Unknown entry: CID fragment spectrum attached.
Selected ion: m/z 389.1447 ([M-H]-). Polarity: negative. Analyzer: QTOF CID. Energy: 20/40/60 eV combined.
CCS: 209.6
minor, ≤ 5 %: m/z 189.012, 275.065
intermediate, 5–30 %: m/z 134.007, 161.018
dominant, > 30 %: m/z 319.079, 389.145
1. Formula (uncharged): C22H22N4OS
2. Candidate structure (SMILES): CN(Cc1ccc2nc(NC(=O)c3cn(C)c4ccccc34)sc2c1)C1CC1
